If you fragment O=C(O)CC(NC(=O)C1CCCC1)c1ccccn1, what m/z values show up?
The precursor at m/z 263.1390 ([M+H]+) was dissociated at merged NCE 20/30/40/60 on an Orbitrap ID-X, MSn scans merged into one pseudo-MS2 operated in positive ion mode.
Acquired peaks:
41.039 48 C3H5+
51.023 87 C4H3+
53.039 55 C4H5+
69.070 384 C5H9+
78.034 213 C5H4N+
80.049 139 C5H6N+
96.044 497 C5H6NO+
104.049 522 C7H6N+
106.065 140 C7H8N+
107.060 248 C6H7N2+
132.044 999 C8H6NO+
149.071 65 C8H9N2O+
150.055 196 C8H8NO2+
167.082 344 C8H11N2O2+
245.129 130 C14H17N2O2+
263.139 201 C14H19N2O3+
